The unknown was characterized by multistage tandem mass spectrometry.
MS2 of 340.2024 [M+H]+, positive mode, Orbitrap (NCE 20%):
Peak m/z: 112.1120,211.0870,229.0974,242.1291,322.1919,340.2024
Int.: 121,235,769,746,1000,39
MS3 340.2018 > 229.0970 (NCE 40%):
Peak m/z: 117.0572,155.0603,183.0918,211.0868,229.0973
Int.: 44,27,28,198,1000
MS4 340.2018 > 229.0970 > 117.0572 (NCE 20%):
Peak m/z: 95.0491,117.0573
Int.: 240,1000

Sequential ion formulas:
C20H26N3O2+ -(C7H13N)-> C13H13N2O2+
Elemental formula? C20H25N3O2
Please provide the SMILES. CN(CC1(O)CCCC1)C(=O)c1nn(-c2ccccc2)c2c1CCC2
